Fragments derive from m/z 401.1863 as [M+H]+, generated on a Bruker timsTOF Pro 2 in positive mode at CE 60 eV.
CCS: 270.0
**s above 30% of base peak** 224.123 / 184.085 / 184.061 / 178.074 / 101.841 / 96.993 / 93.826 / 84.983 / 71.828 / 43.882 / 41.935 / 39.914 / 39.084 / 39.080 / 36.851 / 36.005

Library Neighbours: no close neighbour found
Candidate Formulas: C25H24N2O3 (+0.8 ppm), C13H24F4N8S (+2.4 ppm), C19H26F2N2O5 (-4.9 ppm), C26H22F2N2 (+9.8 ppm); 108 CHNOPSFCl formulas within 10 ppm
Formula: C25H24N2O3
Fragments: 184.061 C11H8N2O+
Name: N-[(1S)-1-[3-(benzyloxy)phenyl]ethyl]-1-oxo-1,2,3,4-tetrahydroisoquinoline-4-carboxamide
Smiles: CC(NC(=O)C1CNC(=O)c2ccccc21)c1cccc(OCc2ccccc2)c1
